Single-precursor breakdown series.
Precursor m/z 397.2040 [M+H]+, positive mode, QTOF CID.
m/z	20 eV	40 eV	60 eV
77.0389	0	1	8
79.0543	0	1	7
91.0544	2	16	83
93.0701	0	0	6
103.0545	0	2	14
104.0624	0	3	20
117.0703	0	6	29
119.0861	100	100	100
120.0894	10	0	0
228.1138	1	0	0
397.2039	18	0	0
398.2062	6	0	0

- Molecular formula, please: C22H25FN4O2
- Proposed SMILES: CCc1ccc(Cn2nnc(C(=O)NCCc3ccc(F)c(OC)c3)c2C)cc1
